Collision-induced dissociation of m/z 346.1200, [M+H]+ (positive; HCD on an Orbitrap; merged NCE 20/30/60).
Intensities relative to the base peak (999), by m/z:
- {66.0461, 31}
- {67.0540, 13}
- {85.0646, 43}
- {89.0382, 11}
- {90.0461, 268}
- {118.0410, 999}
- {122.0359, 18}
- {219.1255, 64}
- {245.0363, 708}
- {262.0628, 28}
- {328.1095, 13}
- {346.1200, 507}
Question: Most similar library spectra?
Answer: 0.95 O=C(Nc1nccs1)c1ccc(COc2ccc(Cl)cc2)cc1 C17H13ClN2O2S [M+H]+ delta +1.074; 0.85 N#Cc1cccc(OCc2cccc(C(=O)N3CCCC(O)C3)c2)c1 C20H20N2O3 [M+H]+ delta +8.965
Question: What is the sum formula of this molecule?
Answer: C19H20ClNO3
Question: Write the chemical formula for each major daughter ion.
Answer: 245.0363 C14H10ClO2+; 219.1255 C13H17NO2+; 90.0461 C7H6+
Question: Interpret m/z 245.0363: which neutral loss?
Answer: C5H11NO
Question: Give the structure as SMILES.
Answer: c1cc(COc2ccc(Cl)cc2)ccc1C(=O)NCC1CCCO1
Question: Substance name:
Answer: 4-[(4-chlorophenoxy)methyl]-N-(tetrahydro-2-furanylmethyl)benzamide
